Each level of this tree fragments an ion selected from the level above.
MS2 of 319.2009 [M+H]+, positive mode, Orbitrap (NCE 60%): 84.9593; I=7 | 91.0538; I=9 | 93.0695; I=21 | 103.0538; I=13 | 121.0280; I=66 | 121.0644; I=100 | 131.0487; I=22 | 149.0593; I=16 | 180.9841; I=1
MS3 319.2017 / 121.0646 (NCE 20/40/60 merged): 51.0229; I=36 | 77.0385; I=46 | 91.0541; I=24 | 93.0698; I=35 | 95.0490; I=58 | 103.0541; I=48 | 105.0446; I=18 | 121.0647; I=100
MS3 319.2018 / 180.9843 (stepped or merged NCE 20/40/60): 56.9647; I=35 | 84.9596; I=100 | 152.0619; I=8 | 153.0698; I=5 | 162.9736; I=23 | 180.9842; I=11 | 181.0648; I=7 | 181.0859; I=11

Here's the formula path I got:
C18H27N2O3+, minus C10H18N2O2 gives C8H9O+
Formula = C18H26N2O3
Smiles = CCOc1ccccc1C(=O)N1CCN(CC(O)C2CC2)CC1
Name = (4-(2-cyclopropyl-2-hydroxyethyl)piperazin-1-yl)(2-ethoxyphenyl)methanone
